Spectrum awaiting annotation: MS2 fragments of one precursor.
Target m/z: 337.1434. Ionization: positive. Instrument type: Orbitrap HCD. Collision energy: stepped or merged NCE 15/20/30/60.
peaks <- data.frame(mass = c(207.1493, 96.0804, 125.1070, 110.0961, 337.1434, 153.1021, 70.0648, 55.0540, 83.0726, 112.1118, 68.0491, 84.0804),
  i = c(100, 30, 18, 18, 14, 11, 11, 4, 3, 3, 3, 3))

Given [M+H]+, one obtains M = 337.1434 - 1.0073 = 336.1361 Da.
Formula: C16H21ClN4O2, +2.4 ppm, RDBE 8 (one of 33 candidates at 5 ppm).
Fragment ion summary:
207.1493 C12H19N2O+, loss of C4H3ClN2O
153.1021 C8H13N2O+, loss of C8H9ClN2O
125.1070 C7H13N2+, loss of C9H9ClN2O2
110.0961 C7H12N+, loss of C9H10ClN3O2
96.0804 C6H10N+, loss of C10H12ClN3O2
Conclusion: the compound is O=C1C(N2CCC(Oc3ncc(Cl)cn3)CC2)CCN1C1CC1, formula C16H21ClN4O2.
